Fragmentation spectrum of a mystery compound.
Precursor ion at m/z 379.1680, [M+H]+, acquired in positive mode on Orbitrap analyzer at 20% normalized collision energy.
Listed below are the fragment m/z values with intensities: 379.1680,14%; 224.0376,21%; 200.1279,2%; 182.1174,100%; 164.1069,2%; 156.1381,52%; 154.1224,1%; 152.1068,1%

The [M+H]+ assignment implies a neutral mass of 379.1680 - 1.0073 = 378.1607 Da.
5 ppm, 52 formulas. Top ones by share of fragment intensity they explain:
C11H22N8O7 -1.1 ppm, 100%
C19H26N2O4S -1.6 ppm, 100%
C12H26N8O2S2 -3.4 ppm, 100%
Fragment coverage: C19H26N2O4S equals C11H22N8O7. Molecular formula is C19H26N2O4S (-1.6 ppm, RDBE 8).
My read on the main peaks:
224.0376 C10H10NO3S+, loss of C9H17NO
182.1174 C10H16NO2+, loss of C9H11NO2S
156.1381 C9H18NO+, loss of C10H9NO3S
Output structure C1CC(C2CCOCC2)CN1C(=O)Nc1cc2c(cc1SC)OCCO2, formula C19H26N2O4S.
